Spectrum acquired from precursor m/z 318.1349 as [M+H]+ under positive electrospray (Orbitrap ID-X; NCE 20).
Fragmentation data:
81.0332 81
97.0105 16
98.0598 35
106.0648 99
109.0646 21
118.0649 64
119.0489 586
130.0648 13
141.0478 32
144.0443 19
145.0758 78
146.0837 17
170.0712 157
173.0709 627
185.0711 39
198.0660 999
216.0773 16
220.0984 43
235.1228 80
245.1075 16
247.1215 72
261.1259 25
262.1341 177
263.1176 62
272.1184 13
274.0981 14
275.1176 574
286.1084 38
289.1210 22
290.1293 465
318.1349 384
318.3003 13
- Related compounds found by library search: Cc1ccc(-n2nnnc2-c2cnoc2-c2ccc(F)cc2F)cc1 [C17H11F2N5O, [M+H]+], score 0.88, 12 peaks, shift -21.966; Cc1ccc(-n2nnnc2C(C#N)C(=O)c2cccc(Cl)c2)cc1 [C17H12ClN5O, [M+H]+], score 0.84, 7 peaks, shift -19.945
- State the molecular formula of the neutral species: C18H15N5O
- Formula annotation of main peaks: 286.1084 C17H12N5+; 118.0649 C8H8N+
- Connectivity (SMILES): Cc1ccc(-c2oncc2-c2nnnn2-c2ccc(C)cc2)cc1
